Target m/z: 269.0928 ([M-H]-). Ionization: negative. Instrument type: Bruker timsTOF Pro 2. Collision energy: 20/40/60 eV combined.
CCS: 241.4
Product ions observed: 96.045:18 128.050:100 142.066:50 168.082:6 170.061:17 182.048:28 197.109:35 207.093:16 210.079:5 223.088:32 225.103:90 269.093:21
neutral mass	270.1004
precursor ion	C15H13N2O3-
neutral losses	CO2 (carbon dioxide) to 225.103, CH2O2 (formic acid (or H2O + CO)) to 223.088
formula	C15H14N2O3
rdbe	10
groups	carboxylic acid, amide, benzene ring, pyridine
smiles	C=CCN(CC(=O)O)C(=O)c1ccc2ncccc2c1
